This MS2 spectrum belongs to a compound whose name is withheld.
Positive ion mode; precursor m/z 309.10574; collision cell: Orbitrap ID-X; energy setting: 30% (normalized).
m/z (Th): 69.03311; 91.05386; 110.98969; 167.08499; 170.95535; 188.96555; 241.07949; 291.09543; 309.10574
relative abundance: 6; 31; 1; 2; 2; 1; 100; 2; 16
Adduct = [M+H]+
Precursor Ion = C18H17N2OS+
Fragments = 241.07949 C14H13N2S+; 91.05386 C7H7+; 69.03311 C4H5O+
Formula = C18H16N2OS
Rdbe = 12
Groups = amide, benzene ring, thiazole
Smiles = O=C(Nc1ncc(Cc2cccc3ccccc23)s1)C1CC1
